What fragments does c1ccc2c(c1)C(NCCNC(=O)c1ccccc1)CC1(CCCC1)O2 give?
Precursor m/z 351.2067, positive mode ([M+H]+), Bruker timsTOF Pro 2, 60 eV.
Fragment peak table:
dominant [over 30%]: m/z 107.050 [C7H7O+]; 145.065 [C10H9O+]
intermediate [5 to 30%]: m/z 77.039 [C6H5+]; 79.055 [C6H7+]; 91.055 [C7H7+]; 105.034 [C7H5O+]; 105.070 [C8H9+]; 115.055 [C9H7+]; 117.070 [C9H9+]; 127.055 [C10H7+]; 131.050 [C9H7O+]; 133.065 [C9H9O+]; 148.076 [C9H10NO+]
minor [up to 5%]: m/z 103.055 [C8H7+]; 119.050 [C8H7O+]; 121.065 [C8H9O+]; 141.071 [C11H9+]; 144.057 [C10H8O+]; 159.081 [C11H11O+]; 187.113 [C13H15O+]
CCS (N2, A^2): 191.4
